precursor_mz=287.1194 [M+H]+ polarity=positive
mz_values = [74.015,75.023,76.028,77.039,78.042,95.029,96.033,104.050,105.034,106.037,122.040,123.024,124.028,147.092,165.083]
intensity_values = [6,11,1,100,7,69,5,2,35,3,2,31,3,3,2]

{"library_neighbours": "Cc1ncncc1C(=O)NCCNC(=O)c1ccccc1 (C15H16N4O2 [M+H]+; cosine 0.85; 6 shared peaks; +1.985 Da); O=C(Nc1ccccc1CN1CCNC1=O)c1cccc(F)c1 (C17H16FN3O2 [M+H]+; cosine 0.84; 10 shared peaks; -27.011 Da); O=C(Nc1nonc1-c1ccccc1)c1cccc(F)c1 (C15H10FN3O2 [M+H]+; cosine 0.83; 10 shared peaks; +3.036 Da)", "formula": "C16H15FN2O2", "smiles": "O=C(NCCNC(=O)c1ccc(F)cc1)c1ccccc1", "name": "N-{2-[(4-fluorophenyl)formamido]ethyl}benzamide", "instrument": "Bruker timsTOF Pro 2", "collision_energy": "60 eV", "ccs": "167.3"}
